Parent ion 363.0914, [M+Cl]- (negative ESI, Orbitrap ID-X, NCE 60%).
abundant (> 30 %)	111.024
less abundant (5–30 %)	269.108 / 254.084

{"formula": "C18H17FN2O3", "precursor_ion": "C18H17ClFN2O3-", "fragments": "111.024 C9H3-", "groups": "amide; lactam; benzene ring; aryl fluoride", "smiles": "CN1C(=O)CCc2cc(NC(=O)COc3ccc(F)cc3)ccc21"}
